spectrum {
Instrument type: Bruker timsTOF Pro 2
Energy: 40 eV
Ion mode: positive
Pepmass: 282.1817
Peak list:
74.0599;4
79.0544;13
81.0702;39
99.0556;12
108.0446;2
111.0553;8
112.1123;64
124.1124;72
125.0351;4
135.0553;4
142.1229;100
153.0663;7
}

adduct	[M+H]+
formula	C14H23N3O3
smiles	C1CCCC1(O)CN(C)CCC(=O)Nc1cc(C)on1
name	3-{[(1-hydroxycyclopentyl)methyl](methyl)amino}-N-(5-methyl-1,2-oxazol-3-yl)propanamide
